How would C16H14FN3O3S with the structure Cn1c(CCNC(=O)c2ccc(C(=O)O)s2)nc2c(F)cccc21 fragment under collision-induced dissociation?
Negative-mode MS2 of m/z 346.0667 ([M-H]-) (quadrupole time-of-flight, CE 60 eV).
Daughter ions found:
ABUNDANT (over 30%) at m/z 126.002 [C5H4NOS-] 148.044.
LESS ABUNDANT (5 to 30%) at m/z 82.996 [C4H3S-] 92.014 163.069 [C9H8FN2-].
LOW ABUNDANCE (up to 5%) at m/z 95.032 98.006 [C4H4NS-] 135.033 161.053 [C9H6FN2-] 173.041.
CCS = 189.7
